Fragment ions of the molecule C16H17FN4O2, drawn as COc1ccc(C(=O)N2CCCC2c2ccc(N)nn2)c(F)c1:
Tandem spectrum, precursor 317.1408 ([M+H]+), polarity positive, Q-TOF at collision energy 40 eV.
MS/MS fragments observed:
95.0610 112
133.0642 223
146.0719 55
148.0878 536
153.0331 132
153.0356 999 <C8H6FO2+>
Ion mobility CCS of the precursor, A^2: 173.0
